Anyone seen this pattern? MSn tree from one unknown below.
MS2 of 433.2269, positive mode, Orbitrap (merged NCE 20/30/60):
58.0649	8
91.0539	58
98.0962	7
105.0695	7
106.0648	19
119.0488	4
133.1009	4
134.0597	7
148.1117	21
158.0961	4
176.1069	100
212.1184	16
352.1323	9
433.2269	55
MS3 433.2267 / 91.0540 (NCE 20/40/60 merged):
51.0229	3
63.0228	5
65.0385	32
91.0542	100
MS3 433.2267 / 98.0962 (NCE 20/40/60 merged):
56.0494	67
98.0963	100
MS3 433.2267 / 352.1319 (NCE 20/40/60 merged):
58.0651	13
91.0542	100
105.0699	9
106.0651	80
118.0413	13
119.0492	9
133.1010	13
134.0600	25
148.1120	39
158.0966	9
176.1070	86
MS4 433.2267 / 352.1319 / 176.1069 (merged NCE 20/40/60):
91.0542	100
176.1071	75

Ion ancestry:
C22H33N4O3S+, minus C15H26N4O3S gives C7H7+
C22H33N4O3S+, minus C16H21N3O3S gives C6H12N+
{"adduct": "[M+H]+", "formula": "C22H32N4O3S", "smiles": "N(C(=O)c1ccc(Cn2nc(C)c(S(=O)(=O)N3CCC(C)CC3)c2C)cc1)C(C)C", "name": "4-({3,5-DIMETHYL-4-[(4-METHYLPIPERIDIN-1-YL)SULFONYL]-1H-PYRAZOL-1-YL}METHYL)-N-(PROPAN-2-YL)BENZAMIDE"}
